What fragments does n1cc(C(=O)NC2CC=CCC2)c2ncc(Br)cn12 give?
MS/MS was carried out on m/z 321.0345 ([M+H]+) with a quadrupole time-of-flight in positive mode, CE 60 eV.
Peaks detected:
high [above 30% of base peak]: 195.9510	223.9460 | mid [5-30%]: 117.0325	168.9401	116.9339	143.9449	141.9289	145.0276	117.9291 | low [below 5%]: 118.0164	90.0215	129.9290	79.0547	156.9410
CCS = 164.1
